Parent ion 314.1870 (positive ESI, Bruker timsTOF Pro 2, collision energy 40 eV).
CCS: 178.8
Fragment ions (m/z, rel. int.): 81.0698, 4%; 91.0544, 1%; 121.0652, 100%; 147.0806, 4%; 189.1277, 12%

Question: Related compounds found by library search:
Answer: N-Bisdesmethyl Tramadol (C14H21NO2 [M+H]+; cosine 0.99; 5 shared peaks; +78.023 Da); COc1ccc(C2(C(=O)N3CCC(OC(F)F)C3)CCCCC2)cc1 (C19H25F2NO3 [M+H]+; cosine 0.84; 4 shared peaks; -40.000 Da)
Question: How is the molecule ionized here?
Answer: [M+H]+
Question: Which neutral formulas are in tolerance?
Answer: C12H29Cl2N5 (-0.9 ppm), C18H23N3O2 (+2.2 ppm), C10H27N5O4S (+4.3 ppm); 25 CHNOPSFCl formulas within 10 ppm
Question: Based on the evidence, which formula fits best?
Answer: C18H23N3O2
Question: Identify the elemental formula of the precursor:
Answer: C18H24N3O2+
Question: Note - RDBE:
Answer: 9
Question: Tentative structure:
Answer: COc1ccc(C2(C(=O)NCc3cc[nH]n3)CCCCC2)cc1
Question: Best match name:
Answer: 1-(4-methoxyphenyl)-N-[(1H-pyrazol-3-yl)methyl]cyclohexane-1-carboxamide
